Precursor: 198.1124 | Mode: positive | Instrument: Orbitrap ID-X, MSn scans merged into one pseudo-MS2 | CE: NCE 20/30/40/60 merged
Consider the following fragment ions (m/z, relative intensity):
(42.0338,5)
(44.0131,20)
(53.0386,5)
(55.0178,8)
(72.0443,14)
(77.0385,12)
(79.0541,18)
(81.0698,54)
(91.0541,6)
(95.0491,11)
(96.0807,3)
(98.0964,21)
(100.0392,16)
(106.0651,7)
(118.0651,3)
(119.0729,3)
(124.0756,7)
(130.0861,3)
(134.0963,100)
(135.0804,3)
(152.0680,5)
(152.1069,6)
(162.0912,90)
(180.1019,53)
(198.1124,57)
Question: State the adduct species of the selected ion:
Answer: [M+H]+
Question: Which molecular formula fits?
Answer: C10H15NO3
Question: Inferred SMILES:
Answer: CC(C)(C)c1cnc(CCC(=O)O)o1
